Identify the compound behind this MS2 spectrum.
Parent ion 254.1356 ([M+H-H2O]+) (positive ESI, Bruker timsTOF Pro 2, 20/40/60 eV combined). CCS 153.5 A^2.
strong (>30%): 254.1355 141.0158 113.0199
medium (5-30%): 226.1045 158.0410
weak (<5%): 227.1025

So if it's [M+H-H2O]+, the molecule itself is 254.1356 + 17.0033 = 271.1389 Da.
13 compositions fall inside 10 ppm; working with C14H19F2NO2 (+1.9 ppm; RDBE 5).
Fragments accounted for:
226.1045 C12H14F2NO+, loss of ethylene (C2H4)
158.0410 C7H6F2NO+, loss of C7H12
141.0158 C7H3F2O+, loss of C7H15N
113.0199 C6H3F2+, loss of C8H15NO
Result: 3,4-difluoro-N-(1-hydroxy-4,4-dimethylpentan-3-yl)benzamide | C14H19F2NO2 | C(=O)(NC(CCO)C(C)(C)C)c1ccc(F)c(F)c1
